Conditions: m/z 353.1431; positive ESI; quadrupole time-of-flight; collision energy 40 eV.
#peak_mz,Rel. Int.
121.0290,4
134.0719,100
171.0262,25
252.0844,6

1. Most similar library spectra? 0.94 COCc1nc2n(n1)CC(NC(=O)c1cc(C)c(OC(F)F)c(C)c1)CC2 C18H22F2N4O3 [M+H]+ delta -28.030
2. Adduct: [M+H]+
3. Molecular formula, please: C16H18F2N4O3
4. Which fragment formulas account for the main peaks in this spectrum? 171.0262 C8H5F2O2+
5. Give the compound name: 4-(difluoromethoxy)-N-[2-(methoxymethyl)-5H,6H,7H,8H-[1,2,4]triazolo[1,5-a]pyridin-6-yl]benzamide
6. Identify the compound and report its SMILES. COCc1nc2n(n1)CC(NC(=O)c1ccc(OC(F)F)cc1)CC2
